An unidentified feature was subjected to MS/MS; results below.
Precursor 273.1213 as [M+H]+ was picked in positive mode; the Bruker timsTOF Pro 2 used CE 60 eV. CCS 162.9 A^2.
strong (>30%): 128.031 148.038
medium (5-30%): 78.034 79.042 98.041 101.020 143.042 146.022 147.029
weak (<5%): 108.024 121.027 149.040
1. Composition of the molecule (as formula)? C13H15F3N2O
2. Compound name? N-[(1-ethylcyclopropyl)methyl]-3-(trifluoromethyl)pyridine-4-carboxamide
3. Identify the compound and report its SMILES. CCC1(CNC(=O)c2ccncc2C(F)(F)F)CC1
